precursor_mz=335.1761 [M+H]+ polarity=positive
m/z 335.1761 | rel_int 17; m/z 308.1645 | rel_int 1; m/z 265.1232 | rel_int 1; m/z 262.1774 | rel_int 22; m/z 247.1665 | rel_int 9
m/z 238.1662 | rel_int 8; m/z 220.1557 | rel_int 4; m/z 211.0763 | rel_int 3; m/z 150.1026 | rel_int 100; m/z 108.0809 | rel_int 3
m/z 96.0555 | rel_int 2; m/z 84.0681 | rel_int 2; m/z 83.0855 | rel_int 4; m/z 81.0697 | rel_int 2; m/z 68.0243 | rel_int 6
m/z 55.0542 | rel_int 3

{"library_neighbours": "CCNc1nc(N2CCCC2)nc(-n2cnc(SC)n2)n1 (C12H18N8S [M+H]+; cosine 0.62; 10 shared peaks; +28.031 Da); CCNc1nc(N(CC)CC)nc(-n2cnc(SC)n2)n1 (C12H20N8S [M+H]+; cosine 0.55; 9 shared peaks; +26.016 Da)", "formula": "C14H22N8S", "fragments": "220.1557 C11H18N5+; 83.0855 C6H11+; 68.0243 C2H2N3+", "class": "Aminotriazines", "name": "4-(AZEPAN-1-YL)-N,N-DIMETHYL-6-[3-(METHYLSULFANYL)-1H-1,2,4-TRIAZOL-1-YL]-1,3,5-TRIAZIN-2-AMINE", "smiles": "C1CCCCCN1c1nc(N(C)C)nc(-n2cnc(SC)n2)n1", "instrument": "Orbitrap ID-X", "collision_energy": "NCE 45"}
